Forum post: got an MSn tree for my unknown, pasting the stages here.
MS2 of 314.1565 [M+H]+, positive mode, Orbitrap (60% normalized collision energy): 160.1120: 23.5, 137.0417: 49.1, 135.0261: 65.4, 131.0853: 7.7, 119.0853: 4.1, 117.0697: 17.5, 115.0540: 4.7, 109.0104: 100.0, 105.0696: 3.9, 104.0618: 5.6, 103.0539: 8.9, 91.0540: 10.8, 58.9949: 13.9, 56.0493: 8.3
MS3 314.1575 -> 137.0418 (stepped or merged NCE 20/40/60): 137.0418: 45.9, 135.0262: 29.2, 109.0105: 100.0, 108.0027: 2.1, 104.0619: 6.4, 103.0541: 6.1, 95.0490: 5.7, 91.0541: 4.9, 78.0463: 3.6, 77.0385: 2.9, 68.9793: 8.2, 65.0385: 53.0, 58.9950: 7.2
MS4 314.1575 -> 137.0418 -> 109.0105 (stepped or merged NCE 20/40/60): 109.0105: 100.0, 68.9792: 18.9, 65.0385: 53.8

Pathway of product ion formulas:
C19H24NOS+ -(C11H15NO)-> C8H9S+ -(C2H4)-> C6H5S+
- Give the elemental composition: C19H23NOS
- Structure, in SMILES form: O(CCSc1ccccc1)CCN1CCc2ccccc2C1
